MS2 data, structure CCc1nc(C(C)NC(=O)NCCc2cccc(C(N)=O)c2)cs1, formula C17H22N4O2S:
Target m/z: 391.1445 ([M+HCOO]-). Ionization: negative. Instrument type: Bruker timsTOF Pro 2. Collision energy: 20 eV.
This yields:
major, 30-100%	146.061 [C9H8NO-]	345.140 [C17H21N4O2S-]
moderate, 5-30%	189.065
minor, 0-5%	121.075	189.068 [C10H9N2O2-]
